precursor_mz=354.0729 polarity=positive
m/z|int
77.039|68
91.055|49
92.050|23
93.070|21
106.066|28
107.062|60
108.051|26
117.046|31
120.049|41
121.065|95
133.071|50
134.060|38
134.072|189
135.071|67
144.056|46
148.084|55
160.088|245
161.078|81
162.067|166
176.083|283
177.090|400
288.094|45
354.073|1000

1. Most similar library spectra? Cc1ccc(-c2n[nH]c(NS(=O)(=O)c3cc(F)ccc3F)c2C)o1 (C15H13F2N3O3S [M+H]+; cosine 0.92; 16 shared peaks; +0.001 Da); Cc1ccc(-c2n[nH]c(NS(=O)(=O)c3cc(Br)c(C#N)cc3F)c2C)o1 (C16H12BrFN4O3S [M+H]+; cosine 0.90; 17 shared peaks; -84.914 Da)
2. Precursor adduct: [M+H]+
3. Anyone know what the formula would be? C15H13F2N3O3S
4. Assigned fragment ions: 144.056 C8H6N3+; 77.039 C6H5+
5. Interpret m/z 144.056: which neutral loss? C7H8F2O3S
6. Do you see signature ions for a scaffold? 77.039 = phenyl
7. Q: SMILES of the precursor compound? c1(-c2ccc(C)o2)n[nH]c(NS(=O)(=O)c2ccc(F)c(F)c2)c1C
8. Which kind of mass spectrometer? Bruker timsTOF Pro 2
9. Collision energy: stepped 20/40/60 eV
10. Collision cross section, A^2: 180.5
